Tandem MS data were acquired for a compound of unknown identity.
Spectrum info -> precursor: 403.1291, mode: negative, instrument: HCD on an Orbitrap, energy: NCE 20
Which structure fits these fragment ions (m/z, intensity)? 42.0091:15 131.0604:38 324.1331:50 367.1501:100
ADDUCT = [M+Cl]-
FORMULA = C18H20N6O3
SMILES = n1ccc(C(=O)NCc2nnnn2-c2ccc(C)cc2)cc1OCCOC
